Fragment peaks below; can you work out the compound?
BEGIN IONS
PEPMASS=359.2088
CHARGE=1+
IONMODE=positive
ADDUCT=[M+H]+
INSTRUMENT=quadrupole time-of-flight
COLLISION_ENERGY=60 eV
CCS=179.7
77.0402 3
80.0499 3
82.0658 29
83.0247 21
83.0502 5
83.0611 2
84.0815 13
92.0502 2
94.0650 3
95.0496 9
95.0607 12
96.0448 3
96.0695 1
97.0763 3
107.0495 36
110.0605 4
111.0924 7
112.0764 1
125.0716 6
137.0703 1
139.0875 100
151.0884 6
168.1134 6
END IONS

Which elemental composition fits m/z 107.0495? C7H7O+. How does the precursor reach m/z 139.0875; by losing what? C12H16N2O2. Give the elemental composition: C19H26N4O3. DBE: 9. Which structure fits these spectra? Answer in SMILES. c1cc(O)ccc1CCC(C)NC(=O)N1CCCC(c2nc(C)no2)C1.
